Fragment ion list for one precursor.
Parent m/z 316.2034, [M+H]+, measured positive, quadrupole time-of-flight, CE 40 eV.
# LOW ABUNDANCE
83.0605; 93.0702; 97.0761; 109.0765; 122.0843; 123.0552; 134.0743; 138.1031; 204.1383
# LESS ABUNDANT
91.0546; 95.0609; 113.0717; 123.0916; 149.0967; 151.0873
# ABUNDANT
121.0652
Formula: C18H25N3O2
Smiles: COc1ccccc1CC(C)NC1CCOC1c1nccn1C
